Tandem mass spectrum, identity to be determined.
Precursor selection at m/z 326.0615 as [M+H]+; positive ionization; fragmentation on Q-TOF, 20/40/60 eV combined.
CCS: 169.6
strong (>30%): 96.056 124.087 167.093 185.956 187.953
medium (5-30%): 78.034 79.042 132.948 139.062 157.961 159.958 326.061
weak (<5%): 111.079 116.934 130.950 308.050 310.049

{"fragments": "185.956 C6H5BrNO+; 167.093 C7H11N4O+; 124.087 C6H10N3+", "formula": "C12H16BrN5O", "smiles": "O=C(NCCc1nncn1CC)c1cc(Br)cn1C", "name": "4-bromo-N-[2-(4-ethyl-4H-1,2,4-triazol-3-yl)ethyl]-1-methyl-1H-pyrrole-2-carboxamide"}
